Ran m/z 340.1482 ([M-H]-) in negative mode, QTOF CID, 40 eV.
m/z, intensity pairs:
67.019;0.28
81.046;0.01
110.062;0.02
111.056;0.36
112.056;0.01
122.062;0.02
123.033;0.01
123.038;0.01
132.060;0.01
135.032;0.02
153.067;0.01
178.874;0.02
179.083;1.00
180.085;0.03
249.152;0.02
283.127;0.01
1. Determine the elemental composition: C16H21F2N3O3
2. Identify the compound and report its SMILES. O=C(NC1CCC(F)(F)CC1)N1CCN(C(=O)c2ccco2)CC1
